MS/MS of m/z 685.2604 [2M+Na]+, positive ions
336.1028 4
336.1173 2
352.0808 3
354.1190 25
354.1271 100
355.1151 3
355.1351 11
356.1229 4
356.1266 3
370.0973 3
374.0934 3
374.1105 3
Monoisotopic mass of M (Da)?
331.1354
Chemical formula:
C17H21N3O2S
Instrument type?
Bruker timsTOF Pro 2
Collision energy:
20 eV
CCS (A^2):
247.4
